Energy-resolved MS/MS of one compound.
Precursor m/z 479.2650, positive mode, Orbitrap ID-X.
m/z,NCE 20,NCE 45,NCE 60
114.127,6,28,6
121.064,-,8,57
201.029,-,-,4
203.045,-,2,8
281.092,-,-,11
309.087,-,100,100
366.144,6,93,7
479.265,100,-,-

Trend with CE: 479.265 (C27H35N4O4+) dominant early, 309.087 (C17H13N2O4+) dominant late.
ADDUCT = [M+H]+
FORMULA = C27H34N4O4
SMILES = CCC1CCCCN1CCCNC(=O)c1ccc2c(=O)n(Cc3ccc(OC)cc3)c(=O)[nH]c2c1
